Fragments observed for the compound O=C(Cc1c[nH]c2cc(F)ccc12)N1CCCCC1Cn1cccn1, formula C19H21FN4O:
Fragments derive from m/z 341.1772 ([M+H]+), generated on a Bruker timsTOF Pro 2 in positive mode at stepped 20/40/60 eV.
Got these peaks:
(273.1403 : 100) (C16H18FN2O+)
(148.0562 : 49) (C9H7FN+)
(98.0965 : 19) (C6H12N+)
(126.0916 : 18) (C7H12NO+)
(341.1772 : 4) (C19H22FN4O+)
(176.0513 : 4) (C10H7FNO+)
(166.1344 : 4) (C9H16N3+)
CCS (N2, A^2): 177.0
